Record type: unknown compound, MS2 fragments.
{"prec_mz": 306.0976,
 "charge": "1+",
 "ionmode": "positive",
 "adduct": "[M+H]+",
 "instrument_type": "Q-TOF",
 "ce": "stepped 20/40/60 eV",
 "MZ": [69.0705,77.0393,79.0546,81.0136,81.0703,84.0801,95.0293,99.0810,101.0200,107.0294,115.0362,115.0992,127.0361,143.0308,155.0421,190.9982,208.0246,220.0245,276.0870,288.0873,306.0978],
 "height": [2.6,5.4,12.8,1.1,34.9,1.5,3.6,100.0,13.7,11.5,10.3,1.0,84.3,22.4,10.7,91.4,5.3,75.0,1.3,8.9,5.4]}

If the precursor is [M+H]+, then M = 306.0976 - 1.0073 = 305.0903 Da.
Taking C13H17F2NO3S from the 47 candidates at 10 ppm (+2.0 ppm error, RDBE 5).
Fragments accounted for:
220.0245 C8H8F2NO2S+, loss of C5H10O
190.9982 C7H5F2O2S+, loss of C6H13NO
127.0361 C7H5F2+, loss of C6H13NO3S
99.0810 C6H11O+, loss of C7H7F2NO2S
81.0703 C6H9+, loss of C7H9F2NO3S
Putative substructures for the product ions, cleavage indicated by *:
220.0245 *CNS(=O)(=O)c1cc(F)c(C)cc1F
190.9982 *S(=O)(=O)c1cc(F)c(C)cc1F
127.0361 *c1cc(F)c(C)cc1F
99.0810 *CC1CCOCC1
ID: Cc1cc(F)c(S(=O)(=O)NCC2CCOCC2)cc1F  FORMULA: C13H17F2NO3S
